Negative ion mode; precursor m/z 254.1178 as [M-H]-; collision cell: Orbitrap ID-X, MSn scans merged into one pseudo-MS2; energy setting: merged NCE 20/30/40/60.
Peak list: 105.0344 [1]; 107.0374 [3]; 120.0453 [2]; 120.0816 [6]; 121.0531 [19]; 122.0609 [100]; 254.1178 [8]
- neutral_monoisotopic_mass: 255.1259
- Neutral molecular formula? C16H17NO2
- Structure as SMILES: c1(C)ccc(O)c(NC(=O)CCc2ccccc2)c1
- What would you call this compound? N-(2-hydroxy-5-methylphenyl)-3-phenylpropanamide
